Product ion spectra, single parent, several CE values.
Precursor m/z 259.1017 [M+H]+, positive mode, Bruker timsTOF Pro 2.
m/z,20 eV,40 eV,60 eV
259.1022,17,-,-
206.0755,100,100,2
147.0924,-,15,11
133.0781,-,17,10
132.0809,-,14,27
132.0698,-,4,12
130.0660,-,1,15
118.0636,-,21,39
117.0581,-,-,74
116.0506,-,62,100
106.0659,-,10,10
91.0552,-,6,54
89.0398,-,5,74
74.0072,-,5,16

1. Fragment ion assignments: 206.0755 C10H12N3S+, 91.0552 C7H7+, 89.0398 C7H5+
2. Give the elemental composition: C13H14N4S
3. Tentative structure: Cc1ccccc1-c1nnc(SCCC#N)n1C
